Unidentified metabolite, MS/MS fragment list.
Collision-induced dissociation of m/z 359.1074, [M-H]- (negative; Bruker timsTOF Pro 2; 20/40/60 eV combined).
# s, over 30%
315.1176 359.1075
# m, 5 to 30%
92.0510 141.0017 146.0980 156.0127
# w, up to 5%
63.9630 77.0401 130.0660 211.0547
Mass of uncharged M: 360.1144
Give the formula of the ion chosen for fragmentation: C18H19N2O4S-
Fragment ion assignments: 315.1176 C17H19N2O2S-, 211.0547 C9H11N2O2S-, 156.0127 C6H6NO2S-, 146.0980 C10H12N-, 141.0017 C6H5O2S-
Annotation, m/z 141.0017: C6H5O2S-
Which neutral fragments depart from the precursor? CO2 (carbon dioxide) to 315.1176
State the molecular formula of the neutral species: C18H20N2O4S
Determine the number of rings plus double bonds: 10
What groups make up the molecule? carboxylic acid, tertiary amine, sulfonamide, benzene ring
Which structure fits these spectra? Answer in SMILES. O=C(O)c1ccc(S(=O)(=O)NCCN2CCc3ccccc3C2)cc1
